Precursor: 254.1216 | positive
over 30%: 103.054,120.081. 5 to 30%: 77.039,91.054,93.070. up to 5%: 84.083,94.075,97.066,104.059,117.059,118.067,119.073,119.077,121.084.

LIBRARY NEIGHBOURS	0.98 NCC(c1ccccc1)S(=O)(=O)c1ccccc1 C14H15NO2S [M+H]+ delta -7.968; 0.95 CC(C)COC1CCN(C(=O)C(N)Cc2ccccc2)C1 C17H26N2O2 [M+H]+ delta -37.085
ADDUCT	[M+H-NH3]+
FORMULA	C13H22N2O2S
FRAGMENTS	120.081 C8H10N+; 119.073 C8H9N+; 118.067 C8H8N+; 103.054 C8H7+; 93.070 C7H9+; 91.054 C7H7+; 77.039 C6H5+
DIAGNOSTIC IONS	91.054 = benzyl/tropylium, 77.039 = phenyl
SMILES	CCC(C)CS(=O)(=O)NCC(N)c1ccccc1
INSTRUMENT	Bruker timsTOF Pro 2
COLLISION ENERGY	40 eV
CCS	156.7
